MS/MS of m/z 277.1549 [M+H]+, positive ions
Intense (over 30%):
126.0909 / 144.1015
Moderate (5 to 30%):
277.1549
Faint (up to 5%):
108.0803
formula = C15H20N2O3
rdbe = 7
smiles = Cc1cccc(NC(=O)N2CCCC(CC(=O)O)C2)c1
instrument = Orbitrap ID-X
collision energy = NCE 20%
